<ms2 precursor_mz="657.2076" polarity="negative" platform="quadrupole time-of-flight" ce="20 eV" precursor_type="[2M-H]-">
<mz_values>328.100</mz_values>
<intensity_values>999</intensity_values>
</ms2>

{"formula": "C15H17F2NO5"}
